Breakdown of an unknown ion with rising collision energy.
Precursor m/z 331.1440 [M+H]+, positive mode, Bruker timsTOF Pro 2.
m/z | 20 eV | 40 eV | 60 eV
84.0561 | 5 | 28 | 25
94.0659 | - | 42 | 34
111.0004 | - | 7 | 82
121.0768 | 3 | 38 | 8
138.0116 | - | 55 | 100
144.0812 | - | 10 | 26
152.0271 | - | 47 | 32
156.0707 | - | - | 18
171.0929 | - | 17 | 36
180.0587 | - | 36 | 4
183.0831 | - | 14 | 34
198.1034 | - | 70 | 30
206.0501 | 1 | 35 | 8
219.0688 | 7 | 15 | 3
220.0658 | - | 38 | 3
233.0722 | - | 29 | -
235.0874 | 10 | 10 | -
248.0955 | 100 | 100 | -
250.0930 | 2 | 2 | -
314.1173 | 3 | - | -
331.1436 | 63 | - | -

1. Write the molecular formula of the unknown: C16H19ClN6
2. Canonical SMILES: CC(C)c1c(NCc2ncnn2C)cnn1-c1ccccc1Cl
